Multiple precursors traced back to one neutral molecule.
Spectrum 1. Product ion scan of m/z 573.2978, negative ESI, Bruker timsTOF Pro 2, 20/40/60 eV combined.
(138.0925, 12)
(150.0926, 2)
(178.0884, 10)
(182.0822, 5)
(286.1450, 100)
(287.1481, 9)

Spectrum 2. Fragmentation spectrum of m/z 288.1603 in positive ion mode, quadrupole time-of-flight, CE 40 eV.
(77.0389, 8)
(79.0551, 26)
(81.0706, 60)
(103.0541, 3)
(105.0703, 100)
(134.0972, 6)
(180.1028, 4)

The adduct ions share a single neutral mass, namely 287.1525 from 573.2978 as [2M-H]-; 287.1530 from 288.1603 as [M+H]+.
formula	C17H21NO3
fragments	from the [M+H]+ precursor, 134.0972 C9H12N+, 105.0703 C8H9+, 81.0706 C6H9+, 79.0551 C6H7+, 77.0389 C6H5+
smiles	O=C(O)CN(CCc1ccccc1)C(=O)C1CC=CCC1
